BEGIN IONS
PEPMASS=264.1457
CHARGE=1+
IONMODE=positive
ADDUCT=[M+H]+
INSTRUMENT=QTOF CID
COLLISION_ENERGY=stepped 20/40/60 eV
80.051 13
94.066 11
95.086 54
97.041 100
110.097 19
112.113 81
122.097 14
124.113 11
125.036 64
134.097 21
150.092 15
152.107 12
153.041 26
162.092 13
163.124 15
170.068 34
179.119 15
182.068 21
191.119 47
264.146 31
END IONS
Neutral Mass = 263.1382
Precursor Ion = C12H18N5O2+
Fragments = 182.068 C6H8N5O2+; 170.068 C5H8N5O2+; 153.041 C5H5N4O2+; 122.097 C8H12N+; 112.113 C7H14N+; 110.097 C7H12N+; 95.086 C7H11+; 80.051 C5H6N+
Formula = C12H17N5O2
Rdbe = 7
Groups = amide
Smiles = C1(C2(CNC(=O)c3cn(CC(N)=O)nn3)CC2)CC1
